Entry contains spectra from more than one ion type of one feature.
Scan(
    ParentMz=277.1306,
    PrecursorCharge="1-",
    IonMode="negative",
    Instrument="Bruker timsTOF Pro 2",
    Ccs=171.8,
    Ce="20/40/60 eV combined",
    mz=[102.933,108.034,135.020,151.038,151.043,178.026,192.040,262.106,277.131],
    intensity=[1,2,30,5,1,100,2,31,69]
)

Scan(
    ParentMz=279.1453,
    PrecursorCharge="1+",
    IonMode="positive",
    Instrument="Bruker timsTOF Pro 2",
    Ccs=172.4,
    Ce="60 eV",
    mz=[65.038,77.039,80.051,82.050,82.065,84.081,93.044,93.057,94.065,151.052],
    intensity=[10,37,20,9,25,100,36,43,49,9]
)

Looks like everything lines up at 278.1379 from 277.1306 as [M-H]-, 278.1380 from 279.1453 as [M+H]+ neutral.
1. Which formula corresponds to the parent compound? C13H18N4O3
2. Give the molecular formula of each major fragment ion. from the [M+H]+ precursor, 94.065 C6H8N+, 93.057 C6H7N+, 93.044 C5H5N2+, 84.081 C5H10N+, 77.039 C6H5+
3. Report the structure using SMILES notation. COc1ncc(NC(=O)C2CCNCC2)cc1C(N)=O
